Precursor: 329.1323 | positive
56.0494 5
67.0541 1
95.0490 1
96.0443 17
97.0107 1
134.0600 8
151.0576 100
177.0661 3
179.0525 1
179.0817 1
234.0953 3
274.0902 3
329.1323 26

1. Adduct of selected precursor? [M+H]+
2. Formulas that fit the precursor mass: C16H14F2N6 (+0.7 ppm), C14H23ClF2O4 (-0.8 ppm), C13H23F3N2S2 (-1.4 ppm), C18H20N2O2S (+1.4 ppm), C15H24ClF3S (+3.3 ppm); 29 CHNOPSFCl formulas within 5 ppm
3. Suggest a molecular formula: C18H20N2O2S
4. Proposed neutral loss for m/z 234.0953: C5H5NO
5. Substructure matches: amide, pyridine, thiophene
6. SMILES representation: O=C(N1CC(Oc2cccnc2)C1)C1(c2cccs2)CCCC1
7. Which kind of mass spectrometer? Orbitrap ID-X
8. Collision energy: 30% (normalized)
